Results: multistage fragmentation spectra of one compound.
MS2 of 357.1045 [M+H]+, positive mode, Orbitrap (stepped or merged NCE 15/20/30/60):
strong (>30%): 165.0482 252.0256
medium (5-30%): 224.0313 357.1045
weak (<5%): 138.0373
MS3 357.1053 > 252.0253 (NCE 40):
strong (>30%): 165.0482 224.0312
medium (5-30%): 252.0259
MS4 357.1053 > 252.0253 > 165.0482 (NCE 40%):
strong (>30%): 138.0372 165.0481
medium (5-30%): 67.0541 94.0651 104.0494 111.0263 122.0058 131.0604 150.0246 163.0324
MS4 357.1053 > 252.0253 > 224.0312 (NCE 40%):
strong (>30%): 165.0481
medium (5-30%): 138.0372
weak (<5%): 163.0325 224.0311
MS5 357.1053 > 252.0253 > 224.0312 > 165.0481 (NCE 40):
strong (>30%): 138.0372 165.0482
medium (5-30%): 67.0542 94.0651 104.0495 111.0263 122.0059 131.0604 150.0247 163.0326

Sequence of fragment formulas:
C14H21N4O3S2+ -(C4H11NO2)-> C10H10N3OS2+ -(C2HNOS)-> C8H9N2S+
C14H21N4O3S2+ -(C4H11NO2)-> C10H10N3OS2+ -(CO)-> C9H10N3S2+ -(CHNS)-> C8H9N2S+
- Determine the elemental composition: C14H20N4O3S2
- Structural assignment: Cc1sc2nc(SCC(=O)NCCOCCO)nc(N)c2c1C
